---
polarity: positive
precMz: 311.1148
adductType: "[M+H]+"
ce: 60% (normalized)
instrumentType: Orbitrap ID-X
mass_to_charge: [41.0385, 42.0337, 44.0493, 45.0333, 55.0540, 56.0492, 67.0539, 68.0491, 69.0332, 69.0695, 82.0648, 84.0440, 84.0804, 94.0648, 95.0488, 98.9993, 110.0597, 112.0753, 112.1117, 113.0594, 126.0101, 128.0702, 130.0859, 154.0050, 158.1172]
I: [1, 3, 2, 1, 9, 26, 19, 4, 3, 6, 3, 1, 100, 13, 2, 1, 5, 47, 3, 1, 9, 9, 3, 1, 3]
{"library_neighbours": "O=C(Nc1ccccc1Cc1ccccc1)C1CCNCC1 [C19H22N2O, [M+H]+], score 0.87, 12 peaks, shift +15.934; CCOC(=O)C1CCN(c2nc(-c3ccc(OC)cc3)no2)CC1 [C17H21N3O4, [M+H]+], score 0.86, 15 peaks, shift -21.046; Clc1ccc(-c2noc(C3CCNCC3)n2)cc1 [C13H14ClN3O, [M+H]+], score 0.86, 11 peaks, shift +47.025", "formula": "C15H19ClN2O3", "precursor_ion": "C15H20ClN2O3+", "smiles": "CCOC(=O)C1CCN(C(=O)Nc2ccccc2Cl)CC1"}
